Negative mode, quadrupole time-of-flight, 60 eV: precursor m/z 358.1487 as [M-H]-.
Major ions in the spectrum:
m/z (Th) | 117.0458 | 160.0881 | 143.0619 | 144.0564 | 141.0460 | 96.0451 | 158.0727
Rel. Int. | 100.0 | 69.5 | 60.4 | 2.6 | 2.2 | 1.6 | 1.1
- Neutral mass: 359.1558
- Which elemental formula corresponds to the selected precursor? C18H18F2N5O-
- Major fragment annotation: 160.0881 C9H10N3-, 143.0619 C9H7N2-, 117.0458 C7H5N2-
- Suggest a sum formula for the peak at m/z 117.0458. C7H5N2-
- To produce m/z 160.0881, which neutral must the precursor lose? C9H8F2N2O
- Assigned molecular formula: C18H19F2N5O
- Equivalents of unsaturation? 11
- Groups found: amide, benzene ring, imidazole, alkyne
- Proposed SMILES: C#CCCC1(CCC(=O)NC(C)c2nc3ccccc3n2C(F)F)N=N1
